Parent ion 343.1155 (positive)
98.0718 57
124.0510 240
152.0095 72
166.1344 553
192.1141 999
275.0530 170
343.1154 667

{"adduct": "[M+H]+", "neutral_mass": "342.1074", "candidate_formulas": "C13H16F2N6OS (+2.3 ppm), C18H13F3N4 (-2.9 ppm), C13H24FO5PS (+4.7 ppm), C16H15FN6S (+5.6 ppm), C9H18F4N2O7 (+9.4 ppm); 82 CHNOPSFCl formulas within 10 ppm", "formula": "C13H16F2N6OS", "rdbe": "8", "name": "3-(1-cyclopentyl-5-methyl-1H-pyrazol-4-yl)-1-[5-(difluoromethyl)-1,3,4-thiadiazol-2-yl]urea", "smiles": "Cc1c(NC(=O)Nc2nnc(C(F)F)s2)cnn1C1CCCC1", "instrument": "Bruker timsTOF Pro 2", "collision_energy": "20 eV", "ccs": "183.2"}
